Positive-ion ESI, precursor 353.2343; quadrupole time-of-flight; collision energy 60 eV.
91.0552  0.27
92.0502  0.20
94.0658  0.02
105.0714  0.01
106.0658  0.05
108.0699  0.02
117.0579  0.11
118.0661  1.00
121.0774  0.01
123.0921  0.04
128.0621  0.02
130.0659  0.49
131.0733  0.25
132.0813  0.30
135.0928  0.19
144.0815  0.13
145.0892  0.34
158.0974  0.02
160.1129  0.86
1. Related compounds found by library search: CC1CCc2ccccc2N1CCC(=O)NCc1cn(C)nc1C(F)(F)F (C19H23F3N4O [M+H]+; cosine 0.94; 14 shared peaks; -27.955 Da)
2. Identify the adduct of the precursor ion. [M+H]+
3. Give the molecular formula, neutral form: C21H28N4O
4. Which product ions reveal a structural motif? 91.0552 = benzyl/tropylium
5. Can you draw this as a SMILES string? CC1CCc2ccccc2N1CCC(=O)NCc1cccnc1N(C)C
